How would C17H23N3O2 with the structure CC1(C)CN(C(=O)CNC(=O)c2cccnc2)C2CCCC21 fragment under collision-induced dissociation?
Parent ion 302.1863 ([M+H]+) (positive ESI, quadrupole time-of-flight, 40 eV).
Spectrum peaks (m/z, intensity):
#mass	Int. [%]	Annotation
78.035	17	C5H4N+
81.071	5	C6H9+
106.029	74	C6H4NO+
107.061	6	C6H7N2+
108.045	3	C6H6NO+
117.045	4	C7H5N2+
123.117	5	C9H15+
135.056	100	C7H7N2O+
138.128	9	C9H16N+
140.144	33	C9H18N+
152.144	16	C10H18N+
163.051	4	C8H7N2O2+
CCS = 186.1
